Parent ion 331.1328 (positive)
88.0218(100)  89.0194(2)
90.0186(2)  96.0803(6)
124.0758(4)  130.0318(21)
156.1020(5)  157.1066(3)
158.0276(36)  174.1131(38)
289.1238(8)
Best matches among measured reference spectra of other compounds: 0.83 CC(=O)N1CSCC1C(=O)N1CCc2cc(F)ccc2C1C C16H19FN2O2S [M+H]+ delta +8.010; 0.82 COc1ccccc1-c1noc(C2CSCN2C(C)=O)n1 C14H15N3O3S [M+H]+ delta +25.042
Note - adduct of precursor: [M+H]+
MolecularFormula: C14H22N2O5S
Molecular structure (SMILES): N1(C(=O)C2CSCN2C(C)=O)CCC(COC)(C(=O)O)CC1
MS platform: Bruker timsTOF Pro 2
Energy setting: stepped 20/40/60 eV
CCS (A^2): 170.8
